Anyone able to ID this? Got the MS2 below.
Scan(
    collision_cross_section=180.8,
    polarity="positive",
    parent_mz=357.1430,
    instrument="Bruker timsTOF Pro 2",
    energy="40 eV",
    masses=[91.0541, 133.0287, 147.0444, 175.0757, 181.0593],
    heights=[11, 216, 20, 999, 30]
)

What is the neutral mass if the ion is [M+H]+? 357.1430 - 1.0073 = 356.1357 Da.
10 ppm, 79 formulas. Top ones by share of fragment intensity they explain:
C12H17FN8O4 +0.1 ppm, 100%
C19H23ClF2O2 +0.7 ppm, 100%
C17H19F3N2O3 +2.7 ppm, 100%
C15H16N8O3 +3.3 ppm, 100%
C19H20N2O5 -4.2 ppm, 100%
The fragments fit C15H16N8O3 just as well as C17H19F3N2O3, but the true formula is C17H19F3N2O3 (+2.7 ppm, RDBE 8).
Breaking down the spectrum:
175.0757 C11H11O2+, loss of C6H9F3N2O
133.0287 C8H5O2+, loss of C9H15F3N2O
Substructure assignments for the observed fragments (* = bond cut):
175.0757 *C(=O)c1cccc2c1OCC2(C)C
Pretty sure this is CC1(C)COc2c(C(=O)N3CCN(CC(F)(F)F)C(=O)C3)cccc21 - formula checks out as C17H19F3N2O3.
